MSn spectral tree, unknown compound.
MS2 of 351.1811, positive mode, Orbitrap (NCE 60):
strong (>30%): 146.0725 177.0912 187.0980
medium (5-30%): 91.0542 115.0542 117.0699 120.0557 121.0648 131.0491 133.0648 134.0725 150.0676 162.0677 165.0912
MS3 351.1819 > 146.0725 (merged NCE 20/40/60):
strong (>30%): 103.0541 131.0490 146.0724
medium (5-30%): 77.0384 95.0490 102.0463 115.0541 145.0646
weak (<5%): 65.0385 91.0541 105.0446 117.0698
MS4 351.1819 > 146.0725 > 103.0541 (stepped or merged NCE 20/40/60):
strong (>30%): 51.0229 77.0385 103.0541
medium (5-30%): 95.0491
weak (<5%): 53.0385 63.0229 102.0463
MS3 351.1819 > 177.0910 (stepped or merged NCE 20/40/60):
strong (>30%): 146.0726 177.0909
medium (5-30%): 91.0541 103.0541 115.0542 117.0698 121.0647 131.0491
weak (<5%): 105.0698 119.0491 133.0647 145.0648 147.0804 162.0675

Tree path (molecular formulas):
C20H23N4O2+ -(C10H13N4O)-> C10H10O+ -(C2H3O)-> C8H7+
C20H23N4O2+ -(C9H10N4)-> C11H13O2+
1. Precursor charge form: [M+H]+
2. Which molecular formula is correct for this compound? C20H22N4O2
3. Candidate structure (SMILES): COc1cc2c(cc1OC)CN(c1nccn3nc(C4CC4)cc13)CC2
